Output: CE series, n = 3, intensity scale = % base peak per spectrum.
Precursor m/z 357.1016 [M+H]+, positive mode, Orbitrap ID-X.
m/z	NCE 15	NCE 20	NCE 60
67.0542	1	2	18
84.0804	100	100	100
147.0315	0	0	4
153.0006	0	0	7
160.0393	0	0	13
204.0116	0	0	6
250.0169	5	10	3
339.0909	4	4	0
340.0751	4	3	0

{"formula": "C17H16N4O3S", "smiles": "NC1(c2noc(-c3csc(-c4ccc5c(c4)OCO5)n3)n2)CCCC1"}
